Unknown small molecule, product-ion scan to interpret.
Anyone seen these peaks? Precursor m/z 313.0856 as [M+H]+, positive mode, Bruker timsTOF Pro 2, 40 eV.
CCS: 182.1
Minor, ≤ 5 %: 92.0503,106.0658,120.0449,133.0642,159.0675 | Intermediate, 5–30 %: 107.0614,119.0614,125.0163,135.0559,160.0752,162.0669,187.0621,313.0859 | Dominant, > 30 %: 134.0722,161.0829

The [M+H]+ assignment implies a neutral mass of 313.0856 - 1.0073 = 312.0783 Da.
Formula: C16H13ClN4O, +1.7 ppm, RDBE 12 (one of 70 candidates at 10 ppm).
Annotated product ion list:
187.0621 C9H7N4O+, loss of C7H7Cl
161.0829 C8H9N4+, loss of C8H5ClO
125.0163 C7H6Cl+, loss of C9H8N4O; chlorobenzyl
92.0503 C6H6N+, loss of C10H8ClN3O
Explained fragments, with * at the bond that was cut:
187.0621 *C(=O)Nc1ccc(-c2nnc[nH]2)cc1
161.0829 *Nc1ccc(-c2nnc[nH]2)cc1
125.0163 *Cc1cccc(Cl)c1
92.0503 *Nc1ccc(*)cc1
Everything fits c1cc(-c2nnc[nH]2)ccc1NC(=O)Cc1cccc(Cl)c1, a C16H13ClN4O molecule.
